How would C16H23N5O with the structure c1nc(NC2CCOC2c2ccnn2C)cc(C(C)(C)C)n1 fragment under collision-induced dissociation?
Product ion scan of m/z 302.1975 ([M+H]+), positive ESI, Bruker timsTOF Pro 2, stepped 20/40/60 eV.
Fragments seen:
(302.1994 1.000) "C16H24N5O+"|(272.1875 0.117) "C15H22N5+"|(284.1877 0.108) "C16H22N5+"|(152.1192 0.107) "C8H14N3+"|
(95.0610 0.053) "C5H7N2+"|(137.0969 0.051)|(231.1611 0.047)|(268.1565 0.042) "C15H18N5+"|
(216.1380 0.033)|(256.1568 0.030) "C14H18N5+"|(255.1579 0.028)
